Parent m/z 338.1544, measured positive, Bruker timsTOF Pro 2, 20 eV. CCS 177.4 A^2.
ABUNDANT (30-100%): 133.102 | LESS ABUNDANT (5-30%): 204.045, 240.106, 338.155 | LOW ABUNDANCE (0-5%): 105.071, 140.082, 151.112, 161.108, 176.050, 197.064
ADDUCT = [M+H]+
NEUTRAL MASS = 337.1460
CANDIDATE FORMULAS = C9H23N9OS2 (+1.3 ppm), C16H23N3O3S (+3.3 ppm), C11H24ClN7OS (+5.8 ppm); 46 CHNOPSFCl formulas within 10 ppm
FORMULA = C16H23N3O3S
GROUPS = sulfonamide, benzene ring
SMILES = CCc1noc(CN(C)S(=O)(=O)c2c(C)c(C)cc(C)c2C)n1
